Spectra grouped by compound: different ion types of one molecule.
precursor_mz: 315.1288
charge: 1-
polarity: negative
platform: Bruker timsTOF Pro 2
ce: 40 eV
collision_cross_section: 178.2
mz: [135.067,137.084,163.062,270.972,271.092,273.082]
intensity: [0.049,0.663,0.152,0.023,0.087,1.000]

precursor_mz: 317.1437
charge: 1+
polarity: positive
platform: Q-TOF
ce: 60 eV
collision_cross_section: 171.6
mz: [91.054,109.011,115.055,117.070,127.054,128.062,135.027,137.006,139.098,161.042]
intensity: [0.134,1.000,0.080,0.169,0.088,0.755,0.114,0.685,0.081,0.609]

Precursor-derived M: 316.1361 from 315.1288 as [M-H]-; 316.1364 from 317.1437 as [M+H]+.
1. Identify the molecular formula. C16H20N4OS
2. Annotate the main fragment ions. from the [M-H]- precursor, 273.082 C13H13N4OS-; 163.062 C7H7N4O-; 137.084 C6H9N4-; 135.067 C6H7N4-
3. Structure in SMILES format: CC(C)Sc1ccccc1C(=O)Nc1nnc2n1CCCC2
